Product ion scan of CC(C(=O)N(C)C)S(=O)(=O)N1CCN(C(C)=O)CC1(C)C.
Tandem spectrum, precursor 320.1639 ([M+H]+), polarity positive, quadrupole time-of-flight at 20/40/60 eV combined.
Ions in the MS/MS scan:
M/Z,height
320.1648,100
140.1089,57
278.1538,46
139.1237,42
164.0385,34
72.0820,17
100.0766,15
98.0973,9
157.1340,6
115.1235,5
233.0962,4
275.1061,3
CCS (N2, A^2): 163.6
